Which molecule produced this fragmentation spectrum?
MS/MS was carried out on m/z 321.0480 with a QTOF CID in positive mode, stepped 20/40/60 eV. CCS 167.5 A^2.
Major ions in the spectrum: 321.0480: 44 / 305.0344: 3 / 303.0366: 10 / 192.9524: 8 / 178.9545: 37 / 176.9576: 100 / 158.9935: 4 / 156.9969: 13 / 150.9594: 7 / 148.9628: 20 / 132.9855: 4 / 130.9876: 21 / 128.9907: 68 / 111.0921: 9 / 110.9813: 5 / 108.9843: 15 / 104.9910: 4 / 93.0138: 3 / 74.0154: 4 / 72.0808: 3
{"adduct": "[M+H]+", "formula": "C12H14ClFN2O3S", "smiles": "CC1(C)CNC(=O)C1NS(=O)(=O)c1ccc(F)c(Cl)c1"}
